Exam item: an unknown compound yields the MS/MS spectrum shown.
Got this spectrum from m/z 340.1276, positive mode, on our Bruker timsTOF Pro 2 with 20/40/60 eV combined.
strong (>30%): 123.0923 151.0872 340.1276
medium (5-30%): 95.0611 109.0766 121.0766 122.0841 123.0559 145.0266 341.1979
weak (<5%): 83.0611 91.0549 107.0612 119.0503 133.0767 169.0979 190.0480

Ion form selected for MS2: [M+H]+
Which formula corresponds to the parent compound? C16H16F3N3O2
Which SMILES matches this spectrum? O1CCC(NC(=O)Cc2cc(F)c(F)cc2F)(c2nc(C)c[nH]2)C1
